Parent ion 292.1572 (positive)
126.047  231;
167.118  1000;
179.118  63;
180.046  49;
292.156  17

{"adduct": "[M+H]+", "neutral_mass": "291.1495", "candidate_formulas": "C6H20ClF2N9 (+0.3 ppm), C14H18FN5O (+1.3 ppm), C11H19F2N5O2 (-2.6 ppm), C14H26FNS2 (+2.9 ppm); 16 CHNOPSFCl formulas within 10 ppm", "formula": "C14H18FN5O", "rdbe": "8", "name": "N-{[(2R,3S)-2-(1-ethyl-1H-pyrazol-5-yl)oxolan-3-yl]methyl}-5-fluoropyrimidin-2-amine", "smiles": "CCn1nccc1C1OCCC1CNc1ncc(F)cn1", "instrument": "Bruker timsTOF Pro 2", "collision_energy": "20 eV", "ccs": "164.3"}
